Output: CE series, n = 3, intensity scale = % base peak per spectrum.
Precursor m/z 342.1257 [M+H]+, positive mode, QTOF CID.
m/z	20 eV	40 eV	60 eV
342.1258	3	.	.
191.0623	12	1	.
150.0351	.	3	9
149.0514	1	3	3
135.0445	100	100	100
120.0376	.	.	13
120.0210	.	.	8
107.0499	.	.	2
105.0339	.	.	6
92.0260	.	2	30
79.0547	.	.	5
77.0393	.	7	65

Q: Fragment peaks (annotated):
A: 191.0623 C10H8FN2O+, 135.0445 C8H7O2+
Q: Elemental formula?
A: C18H16FN3O3
Q: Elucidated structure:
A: c1cccc(C(NC(=O)c2ccccc2OC)c2noc(C)n2)c1F
